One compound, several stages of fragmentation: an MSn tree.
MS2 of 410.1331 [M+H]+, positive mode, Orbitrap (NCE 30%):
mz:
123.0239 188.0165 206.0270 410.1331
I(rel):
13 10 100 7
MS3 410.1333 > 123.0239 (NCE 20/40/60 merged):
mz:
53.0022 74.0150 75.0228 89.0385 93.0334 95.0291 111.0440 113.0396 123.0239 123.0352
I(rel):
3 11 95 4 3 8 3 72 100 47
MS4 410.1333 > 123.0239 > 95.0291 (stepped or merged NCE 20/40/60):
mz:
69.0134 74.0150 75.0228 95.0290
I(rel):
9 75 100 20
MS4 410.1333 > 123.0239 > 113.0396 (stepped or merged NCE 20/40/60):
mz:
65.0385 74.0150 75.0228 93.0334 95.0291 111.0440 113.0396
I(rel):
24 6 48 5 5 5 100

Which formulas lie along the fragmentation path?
C22H21FN3O2S+ -(C15H17N3OS)-> C7H4FO+ -(CO)-> C6H4F+
{"formula": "C22H20FN3O2S", "smiles": "O=C(c1cccc(F)c1)N1CCCN(C(=O)c2ncsc2-c2ccccc2)CC1"}
